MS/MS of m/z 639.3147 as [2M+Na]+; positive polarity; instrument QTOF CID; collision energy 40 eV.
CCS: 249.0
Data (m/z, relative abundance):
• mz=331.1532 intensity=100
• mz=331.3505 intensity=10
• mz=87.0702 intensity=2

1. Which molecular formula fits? C18H20N4O
2. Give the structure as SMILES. CC(NC(=O)NCCc1cn2ccccc2n1)c1ccccc1
